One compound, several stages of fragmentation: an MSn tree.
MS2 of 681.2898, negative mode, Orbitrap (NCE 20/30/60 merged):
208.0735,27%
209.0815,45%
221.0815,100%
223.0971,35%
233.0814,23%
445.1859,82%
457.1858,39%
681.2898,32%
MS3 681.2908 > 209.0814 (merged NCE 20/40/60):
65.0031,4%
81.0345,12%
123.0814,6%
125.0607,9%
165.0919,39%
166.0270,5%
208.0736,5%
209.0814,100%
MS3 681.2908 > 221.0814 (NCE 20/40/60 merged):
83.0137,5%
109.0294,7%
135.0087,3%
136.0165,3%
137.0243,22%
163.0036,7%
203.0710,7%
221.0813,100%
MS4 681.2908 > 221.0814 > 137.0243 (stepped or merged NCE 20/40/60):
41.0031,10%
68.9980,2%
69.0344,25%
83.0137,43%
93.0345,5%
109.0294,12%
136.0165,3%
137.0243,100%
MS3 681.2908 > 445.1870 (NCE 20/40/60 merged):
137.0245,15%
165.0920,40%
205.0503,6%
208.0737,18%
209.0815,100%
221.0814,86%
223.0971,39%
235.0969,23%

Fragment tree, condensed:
C37H45O12- -(C26H32O8)-> C11H13O4-
C37H45O12- -(C25H32O8)-> C12H13O4-
C37H45O12- -(C13H16O4)-> C24H29O8-
The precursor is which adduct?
[M-H]-
Elemental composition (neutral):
C37H46O12
Class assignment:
Linear diarylheptanoids
Q: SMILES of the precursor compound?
CCCC(=O)c1c(O)c(Cc2c(O)c(Cc3c(O)c(C)c(OC)c(C(=O)CCC)c3O)c(O)c(C(=O)C(C)CC)c2O)c(O)c(C)c1OC
Compound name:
Agrimol B
